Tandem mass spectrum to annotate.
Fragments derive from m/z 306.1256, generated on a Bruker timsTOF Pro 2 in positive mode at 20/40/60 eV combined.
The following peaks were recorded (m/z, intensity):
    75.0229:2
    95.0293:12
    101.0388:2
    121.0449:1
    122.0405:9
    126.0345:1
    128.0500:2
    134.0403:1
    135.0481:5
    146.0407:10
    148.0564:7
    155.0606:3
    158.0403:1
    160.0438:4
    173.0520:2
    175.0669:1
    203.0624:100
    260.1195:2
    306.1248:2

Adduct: [M+H]+
Neutral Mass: 305.1176
Precursor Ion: C15H17FN3O3+
Fragments: 203.0624 C11H8FN2O+, 146.0407 C9H5FN+, 95.0293 C6H4F+
Formula: C15H16FN3O3
Groups: carboxylic acid; amide; benzene ring; pyrazole; aryl fluoride
Smiles: Cc1cn(-c2ccc(F)cc2)nc1C(=O)N(C)C(C)C(=O)O
Name: (2R)-2-{1-[1-(4-fluorophenyl)-4-methyl-1H-pyrazol-3-yl]-N-methylformamido}propanoic acid
